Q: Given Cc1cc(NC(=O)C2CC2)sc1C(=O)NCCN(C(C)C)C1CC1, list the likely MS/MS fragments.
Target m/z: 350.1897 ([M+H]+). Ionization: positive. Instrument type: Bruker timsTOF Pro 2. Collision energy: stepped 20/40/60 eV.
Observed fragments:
| m/z | rel. int. |
|---|---|
| 85.010 | 9 |
| 140.017 | 100 |
| 169.134 | 5 |
| 183.059 | 84 |
| 208.043 | 24 |
| 251.086 | 92 |
| 253.084 | 6 |
| 350.191 | 63 |
